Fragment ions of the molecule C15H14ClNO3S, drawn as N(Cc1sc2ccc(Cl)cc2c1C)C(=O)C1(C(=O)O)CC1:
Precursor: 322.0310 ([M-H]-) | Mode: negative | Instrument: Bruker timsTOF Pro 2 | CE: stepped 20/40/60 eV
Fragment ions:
{(84.046, 57%) <C4H6NO->; (108.046, 2%) <C6H6NO->; (110.061, 2%) <C6H8NO->; (168.989, 2%) <C8H6ClS->; (180.989, 56%) <C9H6ClS->; (278.042, 100%) <C14H13ClNOS->; (322.031, 36%) <C15H13ClNO3S->}
Ion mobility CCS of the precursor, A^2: 180.2
